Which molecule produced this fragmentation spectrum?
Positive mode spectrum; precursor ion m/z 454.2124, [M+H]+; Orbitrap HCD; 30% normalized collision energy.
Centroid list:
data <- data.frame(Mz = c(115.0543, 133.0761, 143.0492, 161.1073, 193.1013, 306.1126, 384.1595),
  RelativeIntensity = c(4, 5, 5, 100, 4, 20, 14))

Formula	C28H27N3O3
Rdbe	17
Groups	imide; benzene ring
Smiles	C1CN2C(c3ccccc3)C3C(=O)N(c4ccc(OCC)cc4)C(=O)C3(c3ccccc3)N2C1
Name	2-(4-ethoxyphenyl)-3a,9-diphenylperhydro-pyrazolo[1,2-a]pyrrolo[3,4-c]pyrazole-1,3-dione
